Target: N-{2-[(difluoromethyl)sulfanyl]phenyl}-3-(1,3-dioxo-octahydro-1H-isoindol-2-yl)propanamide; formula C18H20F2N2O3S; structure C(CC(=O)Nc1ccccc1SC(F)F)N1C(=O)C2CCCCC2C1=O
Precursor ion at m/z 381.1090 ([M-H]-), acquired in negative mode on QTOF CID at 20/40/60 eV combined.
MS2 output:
strong (>30%): 331.1116 152.0717
medium (5-30%): 381.1079 178.0332 160.0223 124.0224
CCS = 192.3
